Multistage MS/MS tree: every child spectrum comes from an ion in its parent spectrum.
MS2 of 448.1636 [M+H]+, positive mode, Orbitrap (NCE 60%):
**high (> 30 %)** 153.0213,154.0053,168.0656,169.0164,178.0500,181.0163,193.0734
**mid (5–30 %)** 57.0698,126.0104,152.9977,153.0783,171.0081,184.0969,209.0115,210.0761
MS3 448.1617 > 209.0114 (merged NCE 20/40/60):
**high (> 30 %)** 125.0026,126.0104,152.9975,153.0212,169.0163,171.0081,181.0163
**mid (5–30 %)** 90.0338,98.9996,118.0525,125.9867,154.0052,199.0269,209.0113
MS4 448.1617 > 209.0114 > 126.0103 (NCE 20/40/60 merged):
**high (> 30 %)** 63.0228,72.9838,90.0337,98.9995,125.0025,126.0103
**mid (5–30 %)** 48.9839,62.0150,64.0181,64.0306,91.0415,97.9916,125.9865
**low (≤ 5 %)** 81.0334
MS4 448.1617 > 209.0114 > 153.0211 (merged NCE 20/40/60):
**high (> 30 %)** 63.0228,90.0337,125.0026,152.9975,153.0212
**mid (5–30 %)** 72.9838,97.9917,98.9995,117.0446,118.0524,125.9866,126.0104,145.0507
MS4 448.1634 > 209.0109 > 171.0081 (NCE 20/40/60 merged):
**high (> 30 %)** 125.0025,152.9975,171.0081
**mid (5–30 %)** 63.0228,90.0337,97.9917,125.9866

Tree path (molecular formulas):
C22H27ClN3O5+ -(C13H21NO3)-> C9H6ClN2O2+ -(C2O2)-> C7H6ClN2+
C22H27ClN3O5+ -(C13H21NO3)-> C9H6ClN2O2+ -(C2N)-> C7H6ClNO2+
{"formula": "C22H26ClN3O5", "smiles": "COc1cc(NC(=O)Cn2c3ccc(Cl)cc3c(=O)n2C(C)(C)C)cc(OC)c1OC"}
